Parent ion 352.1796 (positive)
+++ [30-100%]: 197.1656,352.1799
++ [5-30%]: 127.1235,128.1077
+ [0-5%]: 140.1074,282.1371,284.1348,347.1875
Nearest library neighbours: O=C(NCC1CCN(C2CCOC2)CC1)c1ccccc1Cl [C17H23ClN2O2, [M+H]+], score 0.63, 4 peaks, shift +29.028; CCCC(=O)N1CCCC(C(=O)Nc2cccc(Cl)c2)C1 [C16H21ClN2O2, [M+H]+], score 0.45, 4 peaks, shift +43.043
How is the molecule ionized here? [M+H]+
Molecule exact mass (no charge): 351.1714
Formula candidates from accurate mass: C15H27ClFN3O3 (-0.5 ppm), C18H26ClN3O2 (+2.8 ppm), C21H22FN3O (-6.7 ppm), C18H23F2N3O2 (-10.0 ppm); 42 CHNOPSFCl formulas within 10 ppm
Which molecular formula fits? C18H26ClN3O2
Assign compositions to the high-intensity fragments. 197.1656 C11H21N2O+, 128.1077 C7H14NO+, 127.1235 C7H15N2+
Functional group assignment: amide, tertiary amine, benzene ring, aryl chloride
Structure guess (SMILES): CCCC(=O)N1CCCN(C(C)C(=O)Nc2ccccc2Cl)CC1
MS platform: Bruker timsTOF Pro 2
Which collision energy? 20 eV
Collision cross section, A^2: 187.2
